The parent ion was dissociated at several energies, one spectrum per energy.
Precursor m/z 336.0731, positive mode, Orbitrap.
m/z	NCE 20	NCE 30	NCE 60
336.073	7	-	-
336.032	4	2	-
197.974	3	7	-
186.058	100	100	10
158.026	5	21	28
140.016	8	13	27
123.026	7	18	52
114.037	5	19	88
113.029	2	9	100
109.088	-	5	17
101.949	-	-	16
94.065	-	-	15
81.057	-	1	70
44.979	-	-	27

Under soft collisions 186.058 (C8H12NO2S+) leads; under hard collisions 113.029 (C5H7NS+) leads.
ADDUCT	[M+H]+
FRAGMENTS	186.058 C8H12NO2S+, 158.026 C6H8NO2S+, 140.016 C6H6NOS+, 123.026 C7H7S+, 114.037 C5H8NS+, 113.029 C5H7NS+, 44.979 CHS+
FORMULA	C16H17NO3S2
SMILES	CCOC(=O)c1sc(NC(=O)CSc2ccccc2)cc1C
